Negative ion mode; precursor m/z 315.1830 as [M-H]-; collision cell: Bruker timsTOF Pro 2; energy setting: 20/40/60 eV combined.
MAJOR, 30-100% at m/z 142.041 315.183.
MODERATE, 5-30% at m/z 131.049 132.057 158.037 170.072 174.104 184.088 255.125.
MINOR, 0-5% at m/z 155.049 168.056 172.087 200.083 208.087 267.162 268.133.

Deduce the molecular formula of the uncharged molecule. C17H24N4O2. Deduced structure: CCCNc1ccc(C#N)cc1NC(=O)C1CN(CC)CCO1. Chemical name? N-[5-cyano-2-(propylamino)phenyl]-4-ethylmorpholine-2-carboxamide.
